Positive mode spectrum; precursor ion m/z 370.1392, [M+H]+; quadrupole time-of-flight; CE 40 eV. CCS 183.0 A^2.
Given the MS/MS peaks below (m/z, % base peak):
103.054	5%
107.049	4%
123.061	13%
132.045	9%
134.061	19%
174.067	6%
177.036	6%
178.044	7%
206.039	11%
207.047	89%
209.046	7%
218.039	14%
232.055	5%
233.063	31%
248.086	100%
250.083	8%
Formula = C20H20FN3OS
Smiles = C=CCn1c(SC(C)c2ccc(F)cc2)nnc1-c1ccccc1OC
